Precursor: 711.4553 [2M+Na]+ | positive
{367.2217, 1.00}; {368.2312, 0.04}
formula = C18H28N6O
precursor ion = C36H56N12NaO2+
instrument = Bruker timsTOF Pro 2
collision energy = 20 eV
ccs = 264.1
